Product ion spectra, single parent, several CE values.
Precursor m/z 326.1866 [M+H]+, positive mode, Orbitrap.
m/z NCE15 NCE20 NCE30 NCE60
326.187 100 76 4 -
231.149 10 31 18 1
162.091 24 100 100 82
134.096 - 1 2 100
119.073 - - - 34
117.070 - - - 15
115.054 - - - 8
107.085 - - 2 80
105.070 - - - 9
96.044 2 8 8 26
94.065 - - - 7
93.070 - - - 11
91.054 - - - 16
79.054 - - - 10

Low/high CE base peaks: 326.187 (C19H24N3O2+) / 134.096 (C9H12N+).
Q: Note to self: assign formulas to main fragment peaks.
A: 231.149 C14H19N2O+, 162.091 C10H12NO+, 134.096 C9H12N+, 119.073 C8H9N+, 117.070 C9H9+, 96.044 C5H6NO+
Q: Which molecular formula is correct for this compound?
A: C19H23N3O2
Q: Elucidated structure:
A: O(c1ccccn1)C1CCN(C(=O)c2ccc(C(C)C)nc2C)C1
